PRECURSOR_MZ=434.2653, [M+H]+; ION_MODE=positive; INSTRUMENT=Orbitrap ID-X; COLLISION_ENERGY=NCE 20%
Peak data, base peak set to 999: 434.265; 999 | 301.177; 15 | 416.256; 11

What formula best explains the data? C24H31N7O. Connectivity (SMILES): CC1CCN(c2nc(C(=O)N3CCN(Cc4ccccc4)CC3)nc3c2cnn3C)CC1.
